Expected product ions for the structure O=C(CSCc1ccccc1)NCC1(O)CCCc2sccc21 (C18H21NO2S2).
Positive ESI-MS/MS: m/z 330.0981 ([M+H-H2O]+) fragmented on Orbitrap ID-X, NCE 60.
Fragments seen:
abundant (> 30 %) at m/z 91.054 [C7H7+].
less abundant (5–30 %) at m/z 115.054; 149.042 [C9H9S+].
low abundance (≤ 5 %) at m/z 65.038 [C5H5+]; 97.010 [C5H5S+]; 105.069; 134.018 [C8H6S+]; 147.026 [C9H7S+].
